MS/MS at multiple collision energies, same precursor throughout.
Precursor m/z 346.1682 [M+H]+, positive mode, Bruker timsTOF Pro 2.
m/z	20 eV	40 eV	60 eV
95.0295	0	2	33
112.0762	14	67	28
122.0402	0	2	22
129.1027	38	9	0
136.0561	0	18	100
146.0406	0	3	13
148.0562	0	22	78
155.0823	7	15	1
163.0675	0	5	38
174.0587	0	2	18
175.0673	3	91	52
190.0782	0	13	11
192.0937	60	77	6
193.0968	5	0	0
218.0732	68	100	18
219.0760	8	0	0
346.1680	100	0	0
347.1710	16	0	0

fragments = 218.0732 C11H9FN3O+; 192.0937 C10H11FN3+; 190.0782 C10H9FN3+; 175.0673 C10H8FN2+; 174.0587 C10H7FN2+; 163.0675 C9H8FN2+; 155.0823 C7H11N2O2+; 146.0406 C9H5FN+
formula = C17H20FN5O2
smiles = Cc1c(NC(=O)NCCC2CNC(=O)C2)cnn1-c1ccc(F)cc1
